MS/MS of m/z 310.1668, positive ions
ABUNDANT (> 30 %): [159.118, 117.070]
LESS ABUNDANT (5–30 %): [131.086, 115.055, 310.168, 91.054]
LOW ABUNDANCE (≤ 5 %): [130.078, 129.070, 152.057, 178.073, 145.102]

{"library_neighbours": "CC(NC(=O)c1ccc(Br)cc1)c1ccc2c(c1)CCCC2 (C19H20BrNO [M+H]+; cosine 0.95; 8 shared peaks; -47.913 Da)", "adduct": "[M+H]+", "formula": "C17H19N5O", "fragments": "159.118 C12H15+, 131.086 C10H11+, 117.070 C9H9+", "groups": "amide, nitrile, benzene ring", "smiles": "CC(NC(=O)Cn1cnnc1C#N)c1ccc2c(c1)CCCC2", "instrument": "Bruker timsTOF Pro 2", "collision_energy": "stepped 20/40/60 eV", "ccs": "189.2"}
